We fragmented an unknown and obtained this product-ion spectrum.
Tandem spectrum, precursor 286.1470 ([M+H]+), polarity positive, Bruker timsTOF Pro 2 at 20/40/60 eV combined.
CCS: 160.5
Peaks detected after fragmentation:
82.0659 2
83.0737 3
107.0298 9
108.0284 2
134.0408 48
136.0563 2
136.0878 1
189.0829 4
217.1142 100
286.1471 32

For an [M+H]+ ion, the uncharged species has mass 286.1470 - 1.0073 = 285.1397 Da.
My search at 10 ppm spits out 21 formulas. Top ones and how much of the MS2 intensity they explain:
C12H17F2N5O -1.4 ppm, 93%
C15H16FN5 +2.6 ppm, 95%
C10H22F2N3O2P -7.2 ppm, 95%
Fragment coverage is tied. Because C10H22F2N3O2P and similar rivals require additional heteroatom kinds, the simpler C15H16FN5 is chosen (+2.6 ppm; RDBE 10).
Product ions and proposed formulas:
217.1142 C13H14FN2+, loss of C2H3N3
189.0829 C11H10FN2+, loss of C4H7N3
134.0408 C8H5FN+, loss of C7H12N4
107.0298 C7H4F+, loss of C8H13N5
83.0737 C5H9N+, loss of C10H8FN4
Formula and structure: C15H16FN5; N#Cc1ccc(F)cc1CN1CCCCC1c1nc[nH]n1
